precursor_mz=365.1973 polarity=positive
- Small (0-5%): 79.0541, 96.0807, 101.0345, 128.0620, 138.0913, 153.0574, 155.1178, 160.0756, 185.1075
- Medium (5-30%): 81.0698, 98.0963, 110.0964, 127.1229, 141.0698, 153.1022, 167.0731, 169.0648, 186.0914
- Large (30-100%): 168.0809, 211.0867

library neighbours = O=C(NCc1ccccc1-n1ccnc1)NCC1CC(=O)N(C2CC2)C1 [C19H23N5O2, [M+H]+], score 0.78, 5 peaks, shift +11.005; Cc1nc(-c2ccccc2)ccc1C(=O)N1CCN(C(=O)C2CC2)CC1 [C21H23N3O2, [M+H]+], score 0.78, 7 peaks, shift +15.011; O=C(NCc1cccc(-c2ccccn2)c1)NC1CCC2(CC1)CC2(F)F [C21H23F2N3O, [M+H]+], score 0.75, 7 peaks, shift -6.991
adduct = [M+H]+
candidate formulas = C21H24N4O2 (+0.3 ppm), C10H27ClF2N8O2 (-3.7 ppm), C20H29ClN2O2 (-4.8 ppm); 26 CHNOPSFCl formulas within 5 ppm
formula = C21H24N4O2
rdbe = 12
smiles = N1C(=O)CN(C(=O)Nc2ccc(-c3ccccc3)c(C)n2)C2CCCCC12
instrument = Orbitrap ID-X
collision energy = NCE 60
